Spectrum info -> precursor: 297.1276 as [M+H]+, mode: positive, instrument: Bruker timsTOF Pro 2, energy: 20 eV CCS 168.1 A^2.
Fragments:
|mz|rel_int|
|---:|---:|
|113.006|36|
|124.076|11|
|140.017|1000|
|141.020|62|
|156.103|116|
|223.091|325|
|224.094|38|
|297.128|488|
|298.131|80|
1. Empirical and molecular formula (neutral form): C14H20N2O3S
2. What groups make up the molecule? ester; amide; methoxy; tertiary amine; piperidine; thiophene
3. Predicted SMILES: O(C)C(=O)CC1CCCCN1Cc1cc(C(N)=O)cs1
4. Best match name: methyl 2-{1-[(4-carbamoylthiophen-2-yl)methyl]piperidin-2-yl}acetate
